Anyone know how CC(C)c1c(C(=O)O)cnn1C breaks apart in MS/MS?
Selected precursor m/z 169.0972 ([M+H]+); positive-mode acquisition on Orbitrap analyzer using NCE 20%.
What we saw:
strong (>30%): 169.0971
medium (5-30%): 83.0600 125.1071 127.0500
weak (<5%): 57.0696 109.0394 113.0343 123.0914
